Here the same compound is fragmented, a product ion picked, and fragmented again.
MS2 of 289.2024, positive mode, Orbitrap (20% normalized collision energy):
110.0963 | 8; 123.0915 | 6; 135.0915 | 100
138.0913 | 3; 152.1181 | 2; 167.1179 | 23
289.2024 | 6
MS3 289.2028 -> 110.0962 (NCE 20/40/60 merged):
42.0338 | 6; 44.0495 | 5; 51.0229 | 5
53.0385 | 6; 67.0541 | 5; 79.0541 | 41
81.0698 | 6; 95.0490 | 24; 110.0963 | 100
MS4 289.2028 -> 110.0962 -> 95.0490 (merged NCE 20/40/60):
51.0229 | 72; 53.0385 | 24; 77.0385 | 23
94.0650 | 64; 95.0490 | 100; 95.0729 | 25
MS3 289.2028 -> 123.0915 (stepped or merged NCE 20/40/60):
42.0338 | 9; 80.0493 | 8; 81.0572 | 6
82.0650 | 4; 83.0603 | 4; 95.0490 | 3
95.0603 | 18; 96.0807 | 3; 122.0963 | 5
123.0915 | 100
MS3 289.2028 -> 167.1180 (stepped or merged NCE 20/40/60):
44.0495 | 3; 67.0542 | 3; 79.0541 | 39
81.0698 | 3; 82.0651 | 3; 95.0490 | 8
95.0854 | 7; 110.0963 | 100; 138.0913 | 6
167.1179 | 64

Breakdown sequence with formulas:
C16H25N4O+ -(C9H13N3O)-> C7H12N+
C16H25N4O+ -(C9H14N2O)-> C7H11N2+
C16H25N4O+ -(C7H10N2)-> C9H15N2O+
{"adduct": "[M+H]+", "formula": "C16H24N4O", "smiles": "Cn1ncc(C2CC2)c1CNC(=O)C1NCC12CCCC2"}
